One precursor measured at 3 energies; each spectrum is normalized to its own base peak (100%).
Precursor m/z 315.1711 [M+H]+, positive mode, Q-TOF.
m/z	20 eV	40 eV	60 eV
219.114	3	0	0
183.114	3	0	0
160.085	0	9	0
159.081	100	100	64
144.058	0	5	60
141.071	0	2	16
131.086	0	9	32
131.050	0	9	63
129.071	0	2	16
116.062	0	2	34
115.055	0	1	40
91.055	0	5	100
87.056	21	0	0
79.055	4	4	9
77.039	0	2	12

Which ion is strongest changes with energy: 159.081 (C11H11O+) at the low end, 91.055 (C7H7+) at the high end.
1. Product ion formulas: 159.081 C11H11O+; 144.058 C10H8O+; 141.071 C11H9+; 131.086 C10H11+; 131.050 C9H7O+; 129.071 C10H9+; 116.062 C9H8+; 115.055 C9H7+
2. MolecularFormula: C18H22N2O3
3. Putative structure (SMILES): Cc1c(C(C)NC(=O)NC2C=CC(CO)C2)oc2ccccc12
